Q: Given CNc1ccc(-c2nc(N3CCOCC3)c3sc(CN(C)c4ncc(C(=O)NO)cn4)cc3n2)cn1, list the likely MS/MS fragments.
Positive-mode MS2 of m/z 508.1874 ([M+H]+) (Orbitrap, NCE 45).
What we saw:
- Abundant (over 30%): 341.1301
- Less abundant (5 to 30%): 163.0609 [C7H7N4O+], 328.1223 [C16H18N5OS+], 340.1227 [C17H18N5OS+], 418.1661, 490.1765 [C23H24N9O2S+]
- Low abundance (up to 5%): 72.0439 [C3H6NO+], 283.0886, 296.0955 [C15H14N5S+]
